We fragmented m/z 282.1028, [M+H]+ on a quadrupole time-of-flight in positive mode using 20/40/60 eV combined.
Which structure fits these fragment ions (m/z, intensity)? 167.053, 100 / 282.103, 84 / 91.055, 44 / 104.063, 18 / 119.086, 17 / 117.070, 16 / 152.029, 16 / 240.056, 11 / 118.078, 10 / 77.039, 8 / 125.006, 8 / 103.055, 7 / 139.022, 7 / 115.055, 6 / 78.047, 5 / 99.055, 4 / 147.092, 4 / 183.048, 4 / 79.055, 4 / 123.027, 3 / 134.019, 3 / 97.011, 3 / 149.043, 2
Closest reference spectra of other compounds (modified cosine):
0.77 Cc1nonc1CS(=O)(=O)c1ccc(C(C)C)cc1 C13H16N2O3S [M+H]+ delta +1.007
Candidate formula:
C11H15N5O2S
What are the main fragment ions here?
240.056 C8H10N5O2S+; 167.053 C9H11OS+; 119.086 C9H11+; 118.078 C9H10+; 117.070 C9H9+; 104.063 C8H8+; 91.055 C7H7+; 77.039 C6H5+
2D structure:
CC(C)c1ccc(S(=O)(=O)Nc2nnn(C)n2)cc1
